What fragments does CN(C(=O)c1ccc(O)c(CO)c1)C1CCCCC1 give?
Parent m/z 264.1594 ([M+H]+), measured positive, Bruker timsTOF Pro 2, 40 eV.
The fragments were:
77.039, 144 [C6H5+] / 79.055, 97 [C6H7+] / 83.086, 54 [C6H11+] / 105.034, 99 [C7H5O+] / 107.050, 276 [C7H7O+] / 108.081, 131 [C7H10N+] / 123.045, 22 [C7H7O2+] / 133.029, 885 [C8H5O2+] / 135.044, 67 [C8H7O2+] / 136.076, 205 [C8H10NO+] / 146.060, 114 [C9H8NO+] / 164.071, 1000 [C9H10NO2+]
